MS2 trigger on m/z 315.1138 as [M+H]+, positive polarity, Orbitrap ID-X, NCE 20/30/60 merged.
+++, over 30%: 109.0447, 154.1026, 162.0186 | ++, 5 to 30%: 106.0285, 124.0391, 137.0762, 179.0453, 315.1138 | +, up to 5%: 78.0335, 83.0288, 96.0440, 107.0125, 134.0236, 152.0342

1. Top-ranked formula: C17H15FN2O3
2. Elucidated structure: CC(CNC(=O)c1cccc2[nH]c(=O)oc12)c1cccc(F)c1
